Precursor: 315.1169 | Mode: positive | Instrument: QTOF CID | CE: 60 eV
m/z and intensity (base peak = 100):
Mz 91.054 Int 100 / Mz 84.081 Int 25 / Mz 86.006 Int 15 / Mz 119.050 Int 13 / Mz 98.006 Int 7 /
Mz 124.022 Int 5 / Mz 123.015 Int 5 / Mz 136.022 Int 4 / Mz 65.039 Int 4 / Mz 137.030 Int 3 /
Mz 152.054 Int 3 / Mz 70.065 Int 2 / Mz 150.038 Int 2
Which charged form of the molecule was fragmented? [M+H]+. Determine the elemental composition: C17H18N2O2S. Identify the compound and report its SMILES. O=C(C1Cc2ccccc2O1)N1CCCCC1c1nccs1. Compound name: 1-(2,3-dihydro-1-benzofuran-2-carbonyl)-2-(1,3-thiazol-2-yl)piperidine.
